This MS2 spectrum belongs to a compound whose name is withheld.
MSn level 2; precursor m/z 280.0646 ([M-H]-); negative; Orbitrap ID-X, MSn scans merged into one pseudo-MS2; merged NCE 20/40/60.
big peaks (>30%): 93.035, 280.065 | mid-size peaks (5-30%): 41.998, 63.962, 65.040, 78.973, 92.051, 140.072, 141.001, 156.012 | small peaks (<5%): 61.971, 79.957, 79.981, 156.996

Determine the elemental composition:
C13H15NO4S
2D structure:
O=C(NS(=O)(=O)c1ccccc1)C1CC2CCC1O2
